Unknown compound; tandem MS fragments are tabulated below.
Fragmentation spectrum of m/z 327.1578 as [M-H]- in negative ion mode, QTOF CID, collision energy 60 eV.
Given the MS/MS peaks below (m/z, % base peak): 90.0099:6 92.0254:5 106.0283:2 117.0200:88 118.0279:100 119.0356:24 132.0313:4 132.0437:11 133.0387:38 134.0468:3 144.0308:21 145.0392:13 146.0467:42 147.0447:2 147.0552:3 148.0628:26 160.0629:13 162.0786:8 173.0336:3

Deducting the [M-H]- adduct from the precursor gives 327.1578 + 1.0073 = 328.1651 Da.
Against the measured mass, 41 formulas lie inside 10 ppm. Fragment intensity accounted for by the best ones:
C16H20N6O2 +0.9 ppm, 100%
C13H21FN6O3 -2.6 ppm, 94%
C11H21ClN10 +3.5 ppm, 94%
C15H24N2O6 +5.0 ppm, 97%
C14H19F3N6 +8.4 ppm, 100%
Fragment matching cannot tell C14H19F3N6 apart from C16H20N6O2; the correct formula is C16H20N6O2 (+0.9 ppm, RDBE 10).
Fragment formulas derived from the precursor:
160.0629 C7H6N5-, loss of C9H13NO2
148.0628 C6H6N5-, loss of C10H13NO2
146.0467 C6H4N5-, loss of C10H15NO2
144.0308 C6H2N5-, loss of C10H17NO2
132.0437 C8H6NO-, loss of C8H13N5O
119.0356 C5H3N4-, loss of C11H16N2O2
117.0200 C5HN4-, loss of C11H18N2O2
Matched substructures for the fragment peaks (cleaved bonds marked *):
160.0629 *CN(C)c1ncnc2nc[nH]c12
148.0628 *N(C)c1ncnc2nc[nH]c12
146.0467 *N(C)c1ncnc2nc[nH]c12
144.0308 *CN(*)c1ncnc2nc[nH]c12
With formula C16H20N6O2, the structure that explains the spectrum is Cc1cc(C(C)NC(=O)CN(C)c2ncnc3nc[nH]c23)c(C)o1.
